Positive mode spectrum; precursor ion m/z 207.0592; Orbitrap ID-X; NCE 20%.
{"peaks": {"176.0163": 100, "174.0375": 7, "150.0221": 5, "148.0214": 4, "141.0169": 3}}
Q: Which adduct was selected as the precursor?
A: [M+H]+
Q: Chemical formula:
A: C10H10N2OS
